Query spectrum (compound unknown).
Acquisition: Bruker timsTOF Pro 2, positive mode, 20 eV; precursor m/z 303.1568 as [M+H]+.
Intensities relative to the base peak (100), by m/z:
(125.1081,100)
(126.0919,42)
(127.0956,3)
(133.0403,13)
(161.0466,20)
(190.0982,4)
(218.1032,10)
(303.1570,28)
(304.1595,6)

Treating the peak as [M+H]+ leaves a neutral of 303.1568 - 1.0073 = 302.1495 Da.
30 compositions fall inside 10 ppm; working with C14H18N6O2 (+1.3 ppm; RDBE 9).
Fragment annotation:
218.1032 C10H12N5O+, loss of C4H7NO
161.0466 C7H5N4O+, loss of C7H14N2O
133.0403 C7H5N2O+, loss of C7H14N4O
126.0919 C7H12NO+, loss of C7H7N5O
125.1081 C7H13N2+, loss of C7H6N4O2
Substructures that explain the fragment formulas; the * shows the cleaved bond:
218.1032 *CC(C)NC(=O)c1cnc2c(c1)nnn2C
161.0466 *C(=O)c1cnc2c(c1)nnn2C
126.0919 *C(C)CN1CCCC1=O
What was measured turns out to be CC(CN1CCCC1=O)NC(=O)c1cnc2c(c1)nnn2C, i.e. C14H18N6O2.
